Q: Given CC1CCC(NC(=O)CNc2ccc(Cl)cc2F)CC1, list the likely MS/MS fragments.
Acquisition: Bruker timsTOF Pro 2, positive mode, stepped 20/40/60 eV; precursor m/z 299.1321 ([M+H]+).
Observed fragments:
- +++ (>30%): 158.017 [C7H6ClFN+]
- ++ (5-30%): 97.101 [C7H13+]	102.034 [C7H4N+]	111.000 [C6H4Cl+]	114.128 [C7H16N+]	203.039 [C8H9ClFN2O+]	299.132 [C15H21ClFN2O+]
- + (<5%): 75.023 [C6H3+]	129.998 [C6H4ClF+]	138.011 [C7H5ClN+]
CCS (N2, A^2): 175.4
